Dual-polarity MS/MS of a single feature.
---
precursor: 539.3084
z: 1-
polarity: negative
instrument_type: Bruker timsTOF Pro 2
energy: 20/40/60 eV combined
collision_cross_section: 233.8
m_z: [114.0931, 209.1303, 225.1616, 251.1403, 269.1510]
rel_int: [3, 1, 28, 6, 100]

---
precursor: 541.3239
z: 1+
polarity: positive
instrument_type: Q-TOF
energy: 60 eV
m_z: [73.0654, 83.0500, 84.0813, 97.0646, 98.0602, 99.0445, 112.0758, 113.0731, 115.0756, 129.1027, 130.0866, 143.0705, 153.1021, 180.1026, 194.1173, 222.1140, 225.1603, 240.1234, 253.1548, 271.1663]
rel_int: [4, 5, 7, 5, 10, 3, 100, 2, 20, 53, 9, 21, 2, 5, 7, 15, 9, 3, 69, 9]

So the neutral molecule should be 270.1578 from 539.3084 as [2M-H]-; 270.1583 from 541.3239 as [2M+H]+.
Question: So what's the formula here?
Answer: C13H22N2O4
Question: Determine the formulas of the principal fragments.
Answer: from the [2M-H]- precursor, 269.1510 C13H21N2O4-; 251.1403 C13H19N2O3-; 225.1616 C12H21N2O2-; 114.0931 C6H12NO-
Question: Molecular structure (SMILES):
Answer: C1(=O)CCC(NC(=O)CC(C)(C)CC(=O)O)CN1C
Question: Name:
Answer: 3,3-dimethyl-4-[(1-methyl-6-oxopiperidin-3-yl)carbamoyl]butanoic acid
